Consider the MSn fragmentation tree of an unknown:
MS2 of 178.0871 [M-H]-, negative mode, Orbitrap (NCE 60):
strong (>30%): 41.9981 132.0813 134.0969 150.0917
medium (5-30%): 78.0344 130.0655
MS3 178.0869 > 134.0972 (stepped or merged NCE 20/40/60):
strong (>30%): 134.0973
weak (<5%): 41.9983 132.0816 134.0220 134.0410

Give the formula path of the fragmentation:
C10H12NO2- -(CO2)-> C9H12N-
Question: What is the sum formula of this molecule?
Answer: C10H13NO2
Question: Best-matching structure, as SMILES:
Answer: N#CC1(C(=O)O)CC2CCC1CC2
